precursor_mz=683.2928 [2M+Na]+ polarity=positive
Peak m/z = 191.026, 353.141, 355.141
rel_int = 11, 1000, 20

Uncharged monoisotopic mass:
330.1514
Which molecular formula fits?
C17H22N4OS
Assigned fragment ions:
353.141 C17H22N4NaOS+
In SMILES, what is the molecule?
CC(CNC(=O)N1CCN(c2ccccc2)CC1)c1nccs1
Which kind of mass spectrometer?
Bruker timsTOF Pro 2
Energy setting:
20/40/60 eV combined
CCS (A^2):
262.3
